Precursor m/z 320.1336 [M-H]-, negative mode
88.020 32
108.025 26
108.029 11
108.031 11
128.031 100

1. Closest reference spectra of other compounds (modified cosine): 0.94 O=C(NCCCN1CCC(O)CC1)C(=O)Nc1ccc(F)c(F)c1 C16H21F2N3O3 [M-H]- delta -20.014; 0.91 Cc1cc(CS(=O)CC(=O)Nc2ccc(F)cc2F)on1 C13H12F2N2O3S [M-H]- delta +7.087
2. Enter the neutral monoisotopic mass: 321.1401
3. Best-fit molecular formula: C15H17F2N5O
4. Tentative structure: CCc1nc2n(n1)CCCC2NC(=O)Nc1cccc(F)c1F
5. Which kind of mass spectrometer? Bruker timsTOF Pro 2
6. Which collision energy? 60 eV
7. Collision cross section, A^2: 179.3
